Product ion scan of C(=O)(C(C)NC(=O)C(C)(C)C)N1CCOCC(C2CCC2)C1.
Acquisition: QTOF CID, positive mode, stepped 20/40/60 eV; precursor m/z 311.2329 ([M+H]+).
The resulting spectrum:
74.061 33 C3H8NO+; 128.108 176 C7H14NO+
156.102 197 C8H14NO2+; 156.139 999 C9H18NO+
Ion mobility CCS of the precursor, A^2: 178.4
